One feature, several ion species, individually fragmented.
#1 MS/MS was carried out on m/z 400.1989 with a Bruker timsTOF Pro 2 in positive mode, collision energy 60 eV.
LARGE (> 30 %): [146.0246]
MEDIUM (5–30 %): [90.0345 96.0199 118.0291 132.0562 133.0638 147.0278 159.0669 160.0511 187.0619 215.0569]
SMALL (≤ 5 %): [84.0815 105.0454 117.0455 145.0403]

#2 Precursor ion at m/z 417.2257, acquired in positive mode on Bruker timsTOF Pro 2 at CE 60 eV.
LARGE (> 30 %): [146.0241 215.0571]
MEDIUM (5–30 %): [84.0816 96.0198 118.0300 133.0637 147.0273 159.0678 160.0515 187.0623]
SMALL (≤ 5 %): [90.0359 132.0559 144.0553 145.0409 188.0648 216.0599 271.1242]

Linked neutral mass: 399.1916 from 400.1989 as [M+H]+; 399.1919 from 417.2257 as [M+NH4]+
Question: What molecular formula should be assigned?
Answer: C20H25N5O4
Question: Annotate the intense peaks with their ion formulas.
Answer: from the [M+NH4]+ precursor, 215.0571 C10H7N4O2+; 187.0623 C9H7N4O+; 146.0241 C8H4NO2+; 118.0300 C7H4NO+; 96.0198 C3H2N3O+
Question: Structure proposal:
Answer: CC(C)(C)n1cnc(C(=O)Nc2cccc(C(=O)N3CCCCC3C(=O)O)c2)n1
